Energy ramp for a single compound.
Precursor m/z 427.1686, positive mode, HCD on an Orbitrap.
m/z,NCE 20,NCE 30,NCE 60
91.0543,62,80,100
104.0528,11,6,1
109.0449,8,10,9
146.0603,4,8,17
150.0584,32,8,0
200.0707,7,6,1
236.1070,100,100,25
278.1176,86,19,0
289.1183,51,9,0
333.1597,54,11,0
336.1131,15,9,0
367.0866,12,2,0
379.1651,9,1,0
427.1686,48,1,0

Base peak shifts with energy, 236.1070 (C16H14NO+) first, then 91.0543 (C7H7+) at the top of the ramp.
1. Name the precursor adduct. [M+H]+
2. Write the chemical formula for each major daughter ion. 336.1131 C16H20N2O4S+; 333.1597 C21H21N2O2+; 289.1183 C15H17N2O4+; 278.1176 C18H16NO2+; 236.1070 C16H14NO+; 150.0584 C5H12NO2S+; 146.0603 C9H8NO+; 104.0528 C4H10NS+
3. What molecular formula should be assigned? C23H26N2O4S
4. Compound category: Organic acids and derivatives > Carboxylic acids and derivatives > Amino acids, peptides, and analogues
5. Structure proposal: CSCCC(NC(=O)CCn1ccc2ccc(OCc3ccccc3)cc21)C(=O)O
